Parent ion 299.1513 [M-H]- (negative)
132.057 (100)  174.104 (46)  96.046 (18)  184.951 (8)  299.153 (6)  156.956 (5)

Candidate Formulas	C16H20N4O2 (-0.2 ppm), C8H22ClFN8O (-1.1 ppm), C15H24O6 (+4.3 ppm); 14 CHNOPSFCl formulas within 5 ppm
Formula	C16H20N4O2
Fragments	174.104 C10H12N3-; 132.057 C7H6N3-; 96.046 C5H6NO-
Smiles	C1CC(=O)NC(C(=O)Nc2nc3ccccc3n2CCC)C1
Instrument	Orbitrap ID-X
Collision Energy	45% (normalized)
